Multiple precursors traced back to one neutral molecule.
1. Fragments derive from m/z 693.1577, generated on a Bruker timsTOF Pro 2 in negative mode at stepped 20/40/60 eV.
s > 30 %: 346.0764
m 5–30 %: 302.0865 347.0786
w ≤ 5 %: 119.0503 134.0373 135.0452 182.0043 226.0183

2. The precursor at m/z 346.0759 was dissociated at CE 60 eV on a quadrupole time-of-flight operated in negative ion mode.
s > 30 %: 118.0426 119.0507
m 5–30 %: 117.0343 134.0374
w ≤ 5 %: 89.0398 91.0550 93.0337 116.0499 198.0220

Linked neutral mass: 347.0825 from 693.1577 as [2M-H]-; 347.0832 from 346.0759 as [M-H]-
FORMULA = C17H17NO5S
FRAGMENTS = from the [2M-H]- precursor, 346.0764 C17H16NO5S-, 302.0865 C16H16NO3S-, 119.0503 C8H7O-
SMILES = O=C(O)c1cccc(CCNS(=O)(=O)c2ccc3c(c2)CCO3)c1
